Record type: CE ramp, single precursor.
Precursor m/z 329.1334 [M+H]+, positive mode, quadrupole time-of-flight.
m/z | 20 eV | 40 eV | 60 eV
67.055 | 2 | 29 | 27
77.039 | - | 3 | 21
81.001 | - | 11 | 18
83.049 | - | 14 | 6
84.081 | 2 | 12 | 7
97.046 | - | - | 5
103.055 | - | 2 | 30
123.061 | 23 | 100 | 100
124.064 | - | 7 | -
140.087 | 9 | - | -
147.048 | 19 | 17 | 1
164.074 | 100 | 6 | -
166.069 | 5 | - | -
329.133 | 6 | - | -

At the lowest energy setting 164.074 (C6H14NO2S+) is the base peak; at the highest, 123.061 (C8H8F+) is.
Key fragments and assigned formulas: 164.074 C6H14NO2S+; 147.048 C6H11O2S+; 123.061 C8H8F+; 103.055 C8H7+; 84.081 C5H10N+; 83.049 C5H7O+; 81.001 CH5O2S+; 77.039 C6H5+. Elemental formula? C15H21FN2O3S. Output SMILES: Cc1ccc(CNC(=O)NCC2(CS(C)(=O)=O)CC2)cc1F.
